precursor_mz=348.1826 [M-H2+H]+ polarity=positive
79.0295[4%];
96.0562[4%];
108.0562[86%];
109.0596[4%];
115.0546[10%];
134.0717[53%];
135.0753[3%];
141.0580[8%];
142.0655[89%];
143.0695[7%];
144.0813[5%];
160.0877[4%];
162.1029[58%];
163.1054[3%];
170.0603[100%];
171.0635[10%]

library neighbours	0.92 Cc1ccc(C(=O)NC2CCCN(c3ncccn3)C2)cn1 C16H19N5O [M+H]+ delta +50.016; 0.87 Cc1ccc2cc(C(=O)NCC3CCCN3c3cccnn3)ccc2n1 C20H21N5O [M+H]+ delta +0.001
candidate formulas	C20H23N5O (+2.0 ppm), C16H31NO5S (-3.8 ppm), C20H28FNOS (+9.8 ppm); 29 CHNOPSFCl formulas within 10 ppm
formula	C20H23N5O
precursor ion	C20H22N5O+
fragments	170.0603 C11H8NO+; 142.0655 C10H8N+; 108.0562 C5H6N3+
smiles	O=C(NC1CCN(c2ncccn2)CC1)c1cccc(N2CC=CC2)c1
instrument	Bruker timsTOF Pro 2
collision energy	40 eV
ccs	190.0
